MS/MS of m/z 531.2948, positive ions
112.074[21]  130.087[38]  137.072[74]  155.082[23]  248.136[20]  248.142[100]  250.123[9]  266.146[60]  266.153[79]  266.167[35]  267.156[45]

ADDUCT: [2M+H]+
FORMULA: C13H19N3O3
FRAGMENTS: 137.072 C7H9N2O+, 130.087 C6H12NO2+, 112.074 C6H10NO+
SMILES: Cn1cc(CCC(=O)NC2CCCC2C(=O)O)cn1
INSTRUMENT: Bruker timsTOF Pro 2
COLLISION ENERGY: 40 eV
CCS: 220.3
